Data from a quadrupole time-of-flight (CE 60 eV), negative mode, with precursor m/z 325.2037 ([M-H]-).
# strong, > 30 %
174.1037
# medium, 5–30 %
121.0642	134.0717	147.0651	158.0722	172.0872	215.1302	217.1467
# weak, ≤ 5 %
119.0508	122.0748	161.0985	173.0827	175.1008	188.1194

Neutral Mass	326.2107
Fragments	217.1467 C12H17N4-; 174.1037 C10H12N3-; 172.0872 C10H10N3-; 158.0722 C9H8N3-; 121.0642 C8H9O-
Formula	C19H26N4O
Rdbe	9
Smiles	C1C(c2nc(C3CC3)n[nH]2)C(C2CC2)CN1C(=O)C=C1CCCC1
